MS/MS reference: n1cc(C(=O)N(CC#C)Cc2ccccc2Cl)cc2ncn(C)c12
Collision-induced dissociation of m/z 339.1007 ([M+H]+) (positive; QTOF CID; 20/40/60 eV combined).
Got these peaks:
**INTENSE** 133.0637	339.1011
**MODERATE** 125.0154	145.0762	158.0713	159.0703	162.0664	185.0825	186.0687	263.0927	312.0898
**FAINT** 131.0608
Ion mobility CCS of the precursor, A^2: 181.4
